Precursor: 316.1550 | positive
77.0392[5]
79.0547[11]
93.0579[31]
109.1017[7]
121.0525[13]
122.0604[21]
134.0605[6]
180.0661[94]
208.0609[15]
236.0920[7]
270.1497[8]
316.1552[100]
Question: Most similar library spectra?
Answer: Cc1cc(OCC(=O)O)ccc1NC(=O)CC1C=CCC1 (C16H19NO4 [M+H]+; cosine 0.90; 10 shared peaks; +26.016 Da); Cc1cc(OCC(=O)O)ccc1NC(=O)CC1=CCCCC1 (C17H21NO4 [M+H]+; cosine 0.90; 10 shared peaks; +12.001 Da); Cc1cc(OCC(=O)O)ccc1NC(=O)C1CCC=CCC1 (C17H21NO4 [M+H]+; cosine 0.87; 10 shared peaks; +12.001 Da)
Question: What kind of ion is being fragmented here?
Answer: [M+H]+
Question: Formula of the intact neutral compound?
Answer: C18H21NO4
Question: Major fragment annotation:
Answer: 208.0609 C10H10NO4+; 180.0661 C9H10NO3+; 122.0604 C7H8NO+; 121.0525 C7H7NO+; 93.0579 C6H7N+
Question: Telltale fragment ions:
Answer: 77.0392 = phenyl
Question: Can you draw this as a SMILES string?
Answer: Cc1cc(OCC(=O)O)ccc1NC(=O)C1CC2C=CC1CC2
Question: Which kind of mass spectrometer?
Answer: Bruker timsTOF Pro 2
Question: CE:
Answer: stepped 20/40/60 eV
Question: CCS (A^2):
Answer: 180.4
